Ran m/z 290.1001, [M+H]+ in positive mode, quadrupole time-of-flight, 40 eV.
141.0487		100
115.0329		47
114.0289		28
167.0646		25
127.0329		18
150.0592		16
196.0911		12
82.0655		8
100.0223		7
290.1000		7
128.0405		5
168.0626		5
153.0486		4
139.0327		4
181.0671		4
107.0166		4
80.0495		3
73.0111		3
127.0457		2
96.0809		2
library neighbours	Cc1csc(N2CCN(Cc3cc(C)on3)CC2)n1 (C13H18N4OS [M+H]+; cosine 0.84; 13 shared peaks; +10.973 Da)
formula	C11H19N3O2S2
fragments	167.0646 C8H11N2S+, 150.0592 C5H12NO2S+, 141.0487 C6H9N2S+, 127.0329 C5H7N2S+, 115.0329 C4H7N2S+
smiles	Cc1csc(N2CCN(CCS(C)(=O)=O)CC2)n1
